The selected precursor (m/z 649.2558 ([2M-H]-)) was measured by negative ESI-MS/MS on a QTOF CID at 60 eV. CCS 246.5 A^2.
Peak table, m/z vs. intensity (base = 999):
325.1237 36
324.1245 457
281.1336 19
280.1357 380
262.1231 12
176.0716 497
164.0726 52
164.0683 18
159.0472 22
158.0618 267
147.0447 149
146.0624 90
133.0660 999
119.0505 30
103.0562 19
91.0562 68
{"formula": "C19H19NO4", "groups": "carboxylic acid, amide, benzene ring", "smiles": "O=C(O)c1cccc(CCNC(=O)C2COc3ccccc3C2)c1", "name": "3-{2-[(3,4-dihydro-2H-1-benzopyran-3-yl)formamido]ethyl}benzoic acid"}
